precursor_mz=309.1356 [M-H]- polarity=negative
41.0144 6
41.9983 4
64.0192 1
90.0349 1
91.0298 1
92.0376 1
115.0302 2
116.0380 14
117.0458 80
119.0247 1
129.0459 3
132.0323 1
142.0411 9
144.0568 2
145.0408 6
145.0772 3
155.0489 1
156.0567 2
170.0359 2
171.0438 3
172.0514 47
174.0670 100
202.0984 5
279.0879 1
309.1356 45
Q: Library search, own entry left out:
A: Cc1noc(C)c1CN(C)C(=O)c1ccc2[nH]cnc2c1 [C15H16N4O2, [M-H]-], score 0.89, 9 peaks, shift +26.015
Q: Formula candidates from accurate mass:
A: C9H19F5N4O2 (+0.2 ppm), C17H18N4O2 (-0.3 ppm), C9H22N6O4S (+1.8 ppm), C12H19ClN8 (+2.4 ppm), C12H18F4N4O (+3.9 ppm); 18 CHNOPSFCl formulas within 5 ppm
Q: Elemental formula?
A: C17H18N4O2
Q: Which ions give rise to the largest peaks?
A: 174.0670 C9H8N3O-, 172.0514 C9H6N3O-, 171.0438 C9H5N3O-, 145.0408 C8H5N2O-, 142.0411 C8H4N3-, 117.0458 C7H5N2-, 116.0380 C7H4N2-, 41.9983 CNO-
Q: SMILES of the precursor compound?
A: CCOc1ncccc1CN(C)C(=O)c1ccc2nc[nH]c2c1
Q: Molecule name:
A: N-[(2-ETHOXYPYRIDIN-3-YL)METHYL]-N-METHYL-1H-1,3-BENZODIAZOLE-5-CARBOXAMIDE
Q: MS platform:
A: Orbitrap ID-X, MSn scans merged into one pseudo-MS2
Q: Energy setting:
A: stepped or merged NCE 20/40/45/60
